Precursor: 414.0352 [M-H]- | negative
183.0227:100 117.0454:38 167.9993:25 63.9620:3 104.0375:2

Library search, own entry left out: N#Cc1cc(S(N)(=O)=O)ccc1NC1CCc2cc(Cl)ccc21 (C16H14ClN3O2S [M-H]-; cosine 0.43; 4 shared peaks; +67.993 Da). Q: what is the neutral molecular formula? C16H18ClN3O4S2. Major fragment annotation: 183.0227 C7H7N2O2S-, 117.0454 C7H5N2-. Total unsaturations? 9. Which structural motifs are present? aniline nitrogen, sulfonamide, benzene ring, aryl chloride. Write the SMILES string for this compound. CN1c2ccccc2N(CCNS(=O)(=O)Cc2ccc(Cl)cc2)S1(=O)=O. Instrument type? Orbitrap ID-X. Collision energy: 60% (normalized).
